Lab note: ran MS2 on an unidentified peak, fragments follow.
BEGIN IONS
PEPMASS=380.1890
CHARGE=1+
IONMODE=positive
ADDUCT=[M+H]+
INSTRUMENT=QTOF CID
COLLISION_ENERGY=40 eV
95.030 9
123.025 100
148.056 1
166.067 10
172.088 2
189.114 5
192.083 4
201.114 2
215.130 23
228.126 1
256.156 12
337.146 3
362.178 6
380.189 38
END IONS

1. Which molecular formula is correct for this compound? C21H22FN5O
2. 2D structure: CN(C)c1nc(N2CCN(C(=O)c3ccc(F)cc3)CC2)nc2ccccc12
